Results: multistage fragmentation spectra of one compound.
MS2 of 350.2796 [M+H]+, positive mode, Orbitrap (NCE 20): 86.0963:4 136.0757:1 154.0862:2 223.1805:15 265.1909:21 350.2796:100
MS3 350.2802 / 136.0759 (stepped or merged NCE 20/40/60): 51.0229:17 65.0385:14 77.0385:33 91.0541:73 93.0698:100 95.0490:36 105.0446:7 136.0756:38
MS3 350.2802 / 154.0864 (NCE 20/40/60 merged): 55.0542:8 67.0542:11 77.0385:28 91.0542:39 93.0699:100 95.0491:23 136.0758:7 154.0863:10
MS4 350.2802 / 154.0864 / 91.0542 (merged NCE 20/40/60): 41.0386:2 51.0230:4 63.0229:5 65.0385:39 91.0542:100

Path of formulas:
C20H36N3O2+, minus C12H26N2O gives C8H10NO+
C20H36N3O2+, minus C12H24N2 gives C8H12NO2+, minus CH5NO2 gives C7H7+
FORMULA: C20H35N3O2
SMILES: O=C(NCC1(N2CCCCC2)CCCCC1)N1C2CCC1CC(O)C2
